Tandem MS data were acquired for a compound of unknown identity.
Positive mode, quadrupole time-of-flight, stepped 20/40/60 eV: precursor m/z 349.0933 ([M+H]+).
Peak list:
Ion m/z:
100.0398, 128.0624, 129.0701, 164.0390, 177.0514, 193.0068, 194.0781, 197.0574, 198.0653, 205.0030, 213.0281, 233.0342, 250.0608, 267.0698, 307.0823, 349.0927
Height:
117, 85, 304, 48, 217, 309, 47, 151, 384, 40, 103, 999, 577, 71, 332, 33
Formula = C15H16ClF3N2O2
Smiles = CC(=O)NCC(=O)NCC1(c2cc(C(F)(F)F)ccc2Cl)CC1
Name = N-({1-[2-chloro-5-(trifluoromethyl)phenyl]cyclopropyl}methyl)-2-acetamidoacetamide
